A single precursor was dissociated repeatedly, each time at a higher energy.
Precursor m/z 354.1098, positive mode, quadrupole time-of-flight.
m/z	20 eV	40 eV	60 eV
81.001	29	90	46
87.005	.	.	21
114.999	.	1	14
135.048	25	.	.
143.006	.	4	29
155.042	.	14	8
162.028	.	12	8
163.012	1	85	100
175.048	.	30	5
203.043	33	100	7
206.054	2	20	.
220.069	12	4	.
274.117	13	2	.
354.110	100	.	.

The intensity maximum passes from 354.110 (C13H19F3N3O3S+) at low energy to 163.012 (C5H2F3N2O+) at high energy.
{"adduct": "[M+H]+", "fragments": "274.117 C12H15F3N3O+; 220.069 C8H9F3N3O+; 206.054 C7H7F3N3O+; 203.043 C8H6F3N2O+; 175.048 C7H6F3N2+; 163.012 C5H2F3N2O+; 162.028 C5H3F3N3+; 155.042 C7H5F2N2+", "formula": "C13H18F3N3O3S", "smiles": "CC(CCS(C)(=O)=O)NC(=O)c1cc(C(F)(F)F)nn1C1CC1"}
